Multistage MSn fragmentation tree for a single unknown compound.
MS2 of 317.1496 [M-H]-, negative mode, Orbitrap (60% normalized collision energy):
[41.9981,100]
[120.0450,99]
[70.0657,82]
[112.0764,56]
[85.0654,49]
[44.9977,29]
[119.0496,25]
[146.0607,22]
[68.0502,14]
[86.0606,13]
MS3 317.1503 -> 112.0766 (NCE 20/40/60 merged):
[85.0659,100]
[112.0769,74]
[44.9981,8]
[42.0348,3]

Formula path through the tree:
C17H21N2O4- -(C11H11NO3)-> C6H10NO-
FORMULA: C17H22N2O4
SMILES: C(=O)(O)c1cccc(C(=O)N2CCCN(C(=O)C(C)C)CC2)c1
